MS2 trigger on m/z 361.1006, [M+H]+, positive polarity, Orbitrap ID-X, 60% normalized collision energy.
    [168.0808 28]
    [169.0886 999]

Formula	C21H16N2O2S
Smiles	c1ccc(-c2ccc(NS(=O)(=O)c3cccc4cccnc34)cc2)cc1
